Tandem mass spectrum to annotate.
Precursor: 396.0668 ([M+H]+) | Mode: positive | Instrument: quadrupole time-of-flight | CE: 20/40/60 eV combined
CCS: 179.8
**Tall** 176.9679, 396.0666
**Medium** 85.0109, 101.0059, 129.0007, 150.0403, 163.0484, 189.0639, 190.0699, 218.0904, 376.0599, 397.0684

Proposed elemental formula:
C14H16F3N3O3S2
Proposed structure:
COc1ccsc1S(=O)(=O)NCC1CCc2nc(C(F)(F)F)cn2C1
